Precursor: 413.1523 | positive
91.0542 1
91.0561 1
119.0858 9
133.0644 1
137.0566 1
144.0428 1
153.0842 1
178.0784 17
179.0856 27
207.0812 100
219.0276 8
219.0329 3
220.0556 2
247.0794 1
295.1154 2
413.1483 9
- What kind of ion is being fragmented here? [M+H]+
- What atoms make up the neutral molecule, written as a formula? C22H24N2O4S
- Which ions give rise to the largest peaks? 207.0812 C15H11O+, 179.0856 C14H11+, 178.0784 C14H10+
- 2D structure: CS(=O)(=O)N1CCC(C(=O)NC(c2ccccc2)c2cc3ccccc3o2)CC1
- Instrument: Bruker timsTOF Pro 2
- Energy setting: stepped 20/40/60 eV
- Collision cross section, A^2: 201.5
